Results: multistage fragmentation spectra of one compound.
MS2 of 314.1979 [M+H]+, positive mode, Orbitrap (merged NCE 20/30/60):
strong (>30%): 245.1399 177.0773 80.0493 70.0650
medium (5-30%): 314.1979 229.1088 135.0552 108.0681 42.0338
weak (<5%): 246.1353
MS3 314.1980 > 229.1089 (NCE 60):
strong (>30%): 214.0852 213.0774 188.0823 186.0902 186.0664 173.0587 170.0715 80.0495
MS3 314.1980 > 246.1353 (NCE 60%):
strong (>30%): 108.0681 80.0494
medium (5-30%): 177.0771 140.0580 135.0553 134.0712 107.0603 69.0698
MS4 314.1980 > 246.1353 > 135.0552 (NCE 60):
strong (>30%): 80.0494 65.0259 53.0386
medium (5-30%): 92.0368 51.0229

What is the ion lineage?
C17H24N5O+ -(C5H11N)-> C12H13N4O+
C17H24N5O+ -(C5H8)-> C12H16N5O+
{"formula": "C17H23N5O", "smiles": "CN(c1cc(-c2nc(C3(N)CCC3)no2)ccn1)C1CCCC1"}
